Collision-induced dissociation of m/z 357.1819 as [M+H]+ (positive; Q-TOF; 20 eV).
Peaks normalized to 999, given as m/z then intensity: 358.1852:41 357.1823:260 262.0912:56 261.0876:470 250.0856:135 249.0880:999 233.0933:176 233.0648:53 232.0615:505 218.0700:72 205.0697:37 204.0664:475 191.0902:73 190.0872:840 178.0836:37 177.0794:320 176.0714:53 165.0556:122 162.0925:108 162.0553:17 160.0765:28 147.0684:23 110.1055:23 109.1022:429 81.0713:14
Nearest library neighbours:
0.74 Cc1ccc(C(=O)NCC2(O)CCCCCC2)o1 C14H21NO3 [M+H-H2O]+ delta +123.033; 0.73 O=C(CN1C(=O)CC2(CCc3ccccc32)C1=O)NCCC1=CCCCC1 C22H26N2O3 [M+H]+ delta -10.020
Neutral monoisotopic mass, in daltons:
356.1736
Which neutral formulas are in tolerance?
C20H24N2O4 (+2.9 ppm), C20H24F4O (-4.8 ppm), C20H27ClF2O (+7.8 ppm), C19H27F2O2P (+8.3 ppm), C18H23F3N2O2 (+9.7 ppm); 58 CHNOPSFCl formulas within 10 ppm
What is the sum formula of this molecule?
C20H24N2O4
Which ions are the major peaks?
261.0876 C13H13N2O4+; 249.0880 C12H13N2O4+; 233.0933 C12H13N2O3+; 232.0615 C12H10NO4+; 204.0664 C11H10NO3+; 190.0872 C11H12NO2+; 177.0794 C10H11NO2+; 109.1022 C8H13+
What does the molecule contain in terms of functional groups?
amide; methoxy; benzene ring
Give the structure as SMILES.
COc1ccc(OC)c(-c2cc(C(=O)NCC3(C4CC4)CCC3)no2)c1
